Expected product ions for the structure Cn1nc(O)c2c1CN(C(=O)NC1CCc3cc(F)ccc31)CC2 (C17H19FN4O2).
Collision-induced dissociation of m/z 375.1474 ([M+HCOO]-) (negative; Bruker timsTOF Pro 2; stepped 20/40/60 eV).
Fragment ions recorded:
# + (≤ 5 %)
95.030 [C6H4F-] / 108.032 / 109.041 [C5H5N2O-] / 123.055 [C6H7N2O-] / 133.046 [C9H6F-]
# ++ (5–30 %)
137.059 / 148.056 [C9H7FN-] / 152.083 [C7H10N3O-]
# +++ (> 30 %)
329.142 [C17H18FN4O2-]
